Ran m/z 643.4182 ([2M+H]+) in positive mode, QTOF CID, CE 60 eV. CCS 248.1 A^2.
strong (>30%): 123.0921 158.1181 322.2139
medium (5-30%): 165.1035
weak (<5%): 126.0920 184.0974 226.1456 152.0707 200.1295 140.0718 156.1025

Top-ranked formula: C17H27N3O3. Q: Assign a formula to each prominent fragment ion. 322.2139 C17H28N3O3+; 226.1456 C12H20NO3+; 184.0974 C9H14NO3+; 165.1035 C9H13N2O+; 158.1181 C8H16NO2+; 126.0920 C7H12NO+; 123.0921 C7H11N2+. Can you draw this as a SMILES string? C1CN(C(=O)CC(C)c2c(C)n[nH]c2C)CCC1CC(=O)OC.
